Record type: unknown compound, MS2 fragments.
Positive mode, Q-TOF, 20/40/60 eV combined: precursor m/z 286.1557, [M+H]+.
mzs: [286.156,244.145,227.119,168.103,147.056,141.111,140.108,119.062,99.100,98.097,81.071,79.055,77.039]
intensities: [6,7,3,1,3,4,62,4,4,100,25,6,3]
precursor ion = C16H20N3O2+
fragments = 244.145 C14H18N3O+; 140.108 C8H14NO+; 98.097 C6H12N+; 81.071 C6H9+; 79.055 C6H7+
neutral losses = C2H2O (ketene) to 244.145
formula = C16H19N3O2
rdbe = 9
smiles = CC(=O)NC(c1nc(-c2ccccc2)no1)C1CCCC1
name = N-[cyclopentyl(3-phenyl-1,2,4-oxadiazol-5-yl)methyl]acetamide
